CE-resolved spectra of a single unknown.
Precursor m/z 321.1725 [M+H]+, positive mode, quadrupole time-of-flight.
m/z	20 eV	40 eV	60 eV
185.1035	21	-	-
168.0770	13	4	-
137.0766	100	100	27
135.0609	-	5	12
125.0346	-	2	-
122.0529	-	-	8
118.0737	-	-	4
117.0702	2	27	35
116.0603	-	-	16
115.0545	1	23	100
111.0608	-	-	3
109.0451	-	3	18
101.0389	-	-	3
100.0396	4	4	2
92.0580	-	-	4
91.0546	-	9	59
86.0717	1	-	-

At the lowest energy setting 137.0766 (C9H10F+) is the base peak; at the highest, 115.0545 (C9H7+) is.
- Fragment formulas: 185.1035 C7H13N4O2+, 168.0770 C7H10N3O2+, 137.0766 C9H10F+, 135.0609 C9H8F+, 117.0702 C9H9+, 115.0545 C9H7+, 109.0451 C7H6F+, 91.0546 C7H7+
- Proposed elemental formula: C16H21FN4O2
- Structure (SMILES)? Cc1cc(C(C)NC(=O)CCc2nc(N(C)C)no2)ccc1F
